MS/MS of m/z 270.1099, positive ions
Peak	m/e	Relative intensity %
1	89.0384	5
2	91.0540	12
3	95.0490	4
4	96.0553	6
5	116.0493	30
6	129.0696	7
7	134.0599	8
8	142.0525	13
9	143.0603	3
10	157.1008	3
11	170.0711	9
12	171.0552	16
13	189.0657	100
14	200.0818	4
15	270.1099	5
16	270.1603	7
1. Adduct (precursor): [M+H]+
2. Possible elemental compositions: C12H11N7O (+0.4 ppm), C8H16FN3O6 (+1.2 ppm), C11H21ClFNOS (+3.7 ppm), C11H24ClNS2 (-4.6 ppm); 13 CHNOPSFCl formulas within 5 ppm
3. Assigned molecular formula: C12H11N7O
4. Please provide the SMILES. O=C(NCc1nn[nH]n1)c1ccn(-c2ccccc2)n1
5. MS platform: Orbitrap ID-X
6. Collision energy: NCE 20/30/60 merged
